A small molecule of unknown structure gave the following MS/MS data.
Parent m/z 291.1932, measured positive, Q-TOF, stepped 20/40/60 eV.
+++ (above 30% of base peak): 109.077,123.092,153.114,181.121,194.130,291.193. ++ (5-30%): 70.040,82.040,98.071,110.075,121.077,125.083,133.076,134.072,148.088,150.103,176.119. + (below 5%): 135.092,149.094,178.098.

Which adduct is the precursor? [M+H]+
Neutral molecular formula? C14H22N6O
Structural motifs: tertiary amine; morpholine; pyrazole
Putative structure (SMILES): CCn1ncnc1CN1CCOCC1c1c(C)n[nH]c1C
